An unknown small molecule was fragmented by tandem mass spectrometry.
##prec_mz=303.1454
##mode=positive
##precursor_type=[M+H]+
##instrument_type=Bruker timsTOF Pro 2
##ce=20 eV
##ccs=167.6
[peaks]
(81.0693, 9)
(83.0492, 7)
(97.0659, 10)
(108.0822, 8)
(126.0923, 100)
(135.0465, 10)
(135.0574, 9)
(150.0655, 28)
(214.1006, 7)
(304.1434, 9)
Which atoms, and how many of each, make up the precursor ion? C15H19N4O3+. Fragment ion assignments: 126.0923 C7H12NO+; 97.0659 C6H9O+; 81.0693 C6H9+. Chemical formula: C15H18N4O3. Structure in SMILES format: COc1ncccc1-c1noc(C2(C(C)C)CNC(=O)C2)n1.
